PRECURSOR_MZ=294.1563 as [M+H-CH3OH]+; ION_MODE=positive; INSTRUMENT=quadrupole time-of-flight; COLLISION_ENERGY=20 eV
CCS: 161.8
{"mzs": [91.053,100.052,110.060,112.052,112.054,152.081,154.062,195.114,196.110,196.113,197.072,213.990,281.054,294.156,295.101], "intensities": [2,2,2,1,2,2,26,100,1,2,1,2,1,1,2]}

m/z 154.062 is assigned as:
C6H8N3O2+
Which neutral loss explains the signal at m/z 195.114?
C3H5N3O
Formula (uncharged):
C14H23N5O4
What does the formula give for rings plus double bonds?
6
Present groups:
amide, methoxy, pyrrolidine
Predicted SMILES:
CNC(=O)C1(COC)CCCN1C(=O)CCn1ncn(C)c1=O
